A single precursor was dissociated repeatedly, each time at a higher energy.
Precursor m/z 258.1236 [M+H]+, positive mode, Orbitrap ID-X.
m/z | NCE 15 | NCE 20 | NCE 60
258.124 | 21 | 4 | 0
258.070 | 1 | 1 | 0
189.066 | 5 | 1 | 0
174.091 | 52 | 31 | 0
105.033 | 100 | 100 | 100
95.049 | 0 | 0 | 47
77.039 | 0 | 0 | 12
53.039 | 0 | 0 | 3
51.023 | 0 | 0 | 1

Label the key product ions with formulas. 174.091 C11H12NO+; 105.033 C7H5O+; 77.039 C6H5+. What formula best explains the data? C14H15N3O2. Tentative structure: Cc1nnc(C2CCCN2C(=O)c2ccccc2)o1.
